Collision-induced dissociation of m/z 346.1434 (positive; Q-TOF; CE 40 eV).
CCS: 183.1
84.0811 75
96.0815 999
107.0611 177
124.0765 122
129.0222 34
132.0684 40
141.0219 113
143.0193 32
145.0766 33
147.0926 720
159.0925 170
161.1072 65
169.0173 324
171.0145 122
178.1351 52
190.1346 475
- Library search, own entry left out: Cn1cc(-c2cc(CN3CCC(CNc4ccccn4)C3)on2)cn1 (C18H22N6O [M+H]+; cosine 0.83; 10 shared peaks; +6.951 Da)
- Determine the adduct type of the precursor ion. [M+H]+
- Possible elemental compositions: C20H21F2NS (-0.4 ppm), C17H20ClN5O (+1.4 ppm), C17H28ClNS2 (+2.8 ppm), C18H23N3S2 (+8.1 ppm); 65 CHNOPSFCl formulas within 10 ppm
- Suggest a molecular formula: C17H20ClN5O
- Top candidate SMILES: O=C(CN1CCC(CNc2ccccn2)C1)Nc1ccc(Cl)cn1
